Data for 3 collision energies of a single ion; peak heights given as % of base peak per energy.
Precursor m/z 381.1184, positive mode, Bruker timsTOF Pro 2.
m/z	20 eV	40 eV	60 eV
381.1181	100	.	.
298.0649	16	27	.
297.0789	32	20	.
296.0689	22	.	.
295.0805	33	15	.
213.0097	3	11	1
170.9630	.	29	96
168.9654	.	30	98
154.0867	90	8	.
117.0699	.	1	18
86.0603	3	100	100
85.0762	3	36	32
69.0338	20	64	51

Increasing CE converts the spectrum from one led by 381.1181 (C18H26BrN2O2+) to one led by 86.0603 (C4H8NO+).
ADDUCT	[M+H]+
FRAGMENTS	295.0805 C14H20BrN2+, 154.0867 C8H12NO2+, 117.0699 C9H9+, 86.0603 C4H8NO+, 85.0762 C4H9N2+, 69.0338 C4H5O+
FORMULA	C18H25BrN2O2
SMILES	CC(C)(CNC(=O)CCCNC(=O)C1CC1)c1ccc(Br)cc1
